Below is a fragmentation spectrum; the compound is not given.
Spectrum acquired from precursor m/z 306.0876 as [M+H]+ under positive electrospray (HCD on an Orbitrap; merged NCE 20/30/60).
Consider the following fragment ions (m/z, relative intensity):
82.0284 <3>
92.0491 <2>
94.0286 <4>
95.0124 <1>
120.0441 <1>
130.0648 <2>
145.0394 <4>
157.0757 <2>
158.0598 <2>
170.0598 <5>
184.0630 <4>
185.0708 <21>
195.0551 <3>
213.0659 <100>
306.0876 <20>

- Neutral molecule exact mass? 305.0800
- What's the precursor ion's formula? C17H12N3O3+
- Top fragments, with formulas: 213.0659 C12H9N2O2+, 185.0708 C11H9N2O+, 145.0394 C8H5N2O+
- Can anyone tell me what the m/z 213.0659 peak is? C12H9N2O2+
- Seeing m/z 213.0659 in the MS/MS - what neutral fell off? C5H3NO
- Determine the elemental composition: C17H11N3O3
- Determine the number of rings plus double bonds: 14
- Contained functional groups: benzene ring; furan; pyrimidine
- Structure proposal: c1ccc(-c2nc3ccccc3c(=O)n2N=Cc2ccco2)o1
- Identified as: 2-(2-furyl)-3-[(2-furylmethylene)amino]-4(3H)-quinazolinone
